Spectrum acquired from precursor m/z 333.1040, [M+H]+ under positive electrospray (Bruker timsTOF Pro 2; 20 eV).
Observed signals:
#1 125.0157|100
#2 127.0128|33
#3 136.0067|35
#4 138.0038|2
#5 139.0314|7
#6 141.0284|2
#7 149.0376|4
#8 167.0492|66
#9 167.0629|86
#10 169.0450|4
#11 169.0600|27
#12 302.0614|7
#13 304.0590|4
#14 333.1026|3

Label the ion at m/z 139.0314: C8H8Cl+
Key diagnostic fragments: 125.0157 = chlorobenzyl
Which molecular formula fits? C14H21ClN2O3S
Double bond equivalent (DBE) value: 5
Structure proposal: CNS(=O)(=O)CC(=O)N(C)C(c1ccccc1Cl)C(C)C
Which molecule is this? N-[1-(2-chlorophenyl)-2-methylpropyl]-N-methyl-2-(methylsulfamoyl)acetamide
